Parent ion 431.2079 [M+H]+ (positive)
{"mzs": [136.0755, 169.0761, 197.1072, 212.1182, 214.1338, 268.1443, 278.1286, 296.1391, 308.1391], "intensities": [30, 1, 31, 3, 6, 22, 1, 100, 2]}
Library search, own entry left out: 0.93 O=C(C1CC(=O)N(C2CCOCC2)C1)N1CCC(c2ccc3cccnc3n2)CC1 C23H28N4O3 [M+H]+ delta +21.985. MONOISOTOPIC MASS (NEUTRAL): 430.2005. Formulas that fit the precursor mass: C25H26N4O3 (+0.3 ppm), C14H31FN6O6S (-0.8 ppm), C17H30F4N4O2S (-4.5 ppm); 69 CHNOPSFCl formulas within 5 ppm. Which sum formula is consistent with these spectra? C25H26N4O3. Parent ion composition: C25H27N4O3+. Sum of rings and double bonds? 15. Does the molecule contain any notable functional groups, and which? amide, lactam, methoxy, benzene ring, pyridine, piperidine. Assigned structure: COc1cccc(N2CC(C(=O)N3CCC(c4ccc5cccnc5n4)CC3)CC2=O)c1. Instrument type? Orbitrap ID-X. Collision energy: NCE 45%.
